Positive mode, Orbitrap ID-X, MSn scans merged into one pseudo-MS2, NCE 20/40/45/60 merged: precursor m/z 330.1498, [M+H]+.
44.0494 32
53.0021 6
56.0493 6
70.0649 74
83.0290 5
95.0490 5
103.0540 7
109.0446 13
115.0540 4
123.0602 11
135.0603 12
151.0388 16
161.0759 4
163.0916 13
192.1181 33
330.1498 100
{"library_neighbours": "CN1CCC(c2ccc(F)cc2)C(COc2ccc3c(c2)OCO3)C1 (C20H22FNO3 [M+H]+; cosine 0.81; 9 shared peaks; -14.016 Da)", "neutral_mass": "329.1427", "candidate_formulas": "C12H28NO5PS (-0.2 ppm), C19H20FNO3 (-0.6 ppm), C11H22ClF2N5O2 (-1.5 ppm), C13H26Cl2FN3O (-3.6 ppm), C14H23N3O4S (+4.8 ppm); 24 CHNOPSFCl formulas within 5 ppm", "formula": "C19H20FNO3", "class": "Phenylpiperidines", "groups": "secondary amine, benzene ring, piperidine, aryl fluoride", "smiles": "Fc1ccc(C2CCNCC2COc2ccc3c(c2)OCO3)cc1", "name": "paroxetine"}
